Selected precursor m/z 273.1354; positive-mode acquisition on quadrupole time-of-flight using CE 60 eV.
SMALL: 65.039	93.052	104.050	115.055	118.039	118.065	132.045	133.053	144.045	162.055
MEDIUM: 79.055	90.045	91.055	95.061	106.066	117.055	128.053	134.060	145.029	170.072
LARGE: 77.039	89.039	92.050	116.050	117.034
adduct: [M+H]+
formula: C14H16N4O2
groups: amide; benzene ring; pyrazole
smiles: CCc1[nH]ncc1NC(=O)c1cccc(C(N)=O)c1C
name: N1-(5-ethyl-1H-pyrazol-4-yl)-2-methylbenzene-1,3-dicarboxamide
